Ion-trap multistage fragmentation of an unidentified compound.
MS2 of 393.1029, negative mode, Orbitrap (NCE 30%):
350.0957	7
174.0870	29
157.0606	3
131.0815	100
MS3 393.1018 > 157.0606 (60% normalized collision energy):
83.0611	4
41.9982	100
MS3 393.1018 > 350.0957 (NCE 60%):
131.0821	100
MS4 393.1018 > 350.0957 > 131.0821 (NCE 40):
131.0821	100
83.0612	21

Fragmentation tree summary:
C17H18FN4O4S- -(C11H9FN2OS)-> C6H9N2O3-
C17H18FN4O4S- -(CHNO)-> C16H17FN3O3S- -(C11H6FNOS)-> C5H11N2O2-
adduct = [M-H]-
formula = C17H19FN4O4S
smiles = NC(=O)NCCCC(NC(=O)Cc1csc(-c2ccccc2F)n1)C(=O)O
